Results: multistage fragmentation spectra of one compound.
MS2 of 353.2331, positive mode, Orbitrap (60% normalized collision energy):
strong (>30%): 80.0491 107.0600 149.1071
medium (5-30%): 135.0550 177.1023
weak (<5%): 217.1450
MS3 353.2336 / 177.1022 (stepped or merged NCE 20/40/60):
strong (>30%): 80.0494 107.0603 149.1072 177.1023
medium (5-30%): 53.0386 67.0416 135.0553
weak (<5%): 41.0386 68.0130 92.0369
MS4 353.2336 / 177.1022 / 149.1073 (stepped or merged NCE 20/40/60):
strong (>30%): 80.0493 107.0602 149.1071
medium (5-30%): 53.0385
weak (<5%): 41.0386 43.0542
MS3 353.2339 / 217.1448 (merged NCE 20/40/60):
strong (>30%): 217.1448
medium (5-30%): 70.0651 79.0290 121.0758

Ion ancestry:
C21H29N4O+, minus C11H16N2 gives C10H13N2O+, minus CO gives C9H13N2+
C21H29N4O+, minus C9H12O gives C12H17N4+
What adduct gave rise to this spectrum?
[M+H]+
Neutral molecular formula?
C21H28N4O
What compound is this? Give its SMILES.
CCCn1ncc(C(=O)NCC2CCN(c3ccccc3)C2)c1C1CC1
